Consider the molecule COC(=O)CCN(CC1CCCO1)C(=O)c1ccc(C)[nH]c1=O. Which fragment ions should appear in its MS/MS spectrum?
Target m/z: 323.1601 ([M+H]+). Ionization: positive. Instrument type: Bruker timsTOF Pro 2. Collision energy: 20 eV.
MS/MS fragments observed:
- s (30-100%): 136.0396	188.1285	323.1603
- m (5-30%): 219.1130	237.1238	291.1344
- w (0-5%): 85.0651	114.0917	135.0557	170.1181	207.0776
Collision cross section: 173.6
